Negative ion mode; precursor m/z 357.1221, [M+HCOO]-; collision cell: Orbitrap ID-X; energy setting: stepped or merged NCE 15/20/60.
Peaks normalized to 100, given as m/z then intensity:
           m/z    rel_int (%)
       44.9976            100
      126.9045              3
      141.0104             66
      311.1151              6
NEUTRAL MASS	312.1241
CANDIDATE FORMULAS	C15H21ClN2O3 (-0.6 ppm), C12H24O7S (-1.2 ppm), C11H19F3N4OS (+2.3 ppm); 18 CHNOPSFCl formulas within 5 ppm
FORMULA	C15H21ClN2O3
SMILES	Cc1cc(Cl)ccc1OCCCC(=O)NN1CCOCC1
NAME	4-(4-Chloro-2-methylphenoxy)-N-(4-morpholinyl)butanamide
